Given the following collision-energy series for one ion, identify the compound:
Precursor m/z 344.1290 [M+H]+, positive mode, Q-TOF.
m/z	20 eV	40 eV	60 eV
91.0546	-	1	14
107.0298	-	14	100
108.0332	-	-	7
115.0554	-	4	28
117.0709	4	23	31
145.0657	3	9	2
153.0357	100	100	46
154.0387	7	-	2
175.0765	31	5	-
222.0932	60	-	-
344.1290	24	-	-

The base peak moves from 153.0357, C8H6FO2+, at the lowest energy to 107.0298, C7H4F+, at the highest.
fragments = 222.0932 C12H13FNO2+, 153.0357 C8H6FO2+, 107.0298 C7H4F+, 91.0546 C7H7+
formula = C19H18FNO4
smiles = O=C(c1ccc(CO)c(F)c1)N1CCCC1c1ccc2c(c1)OCO2
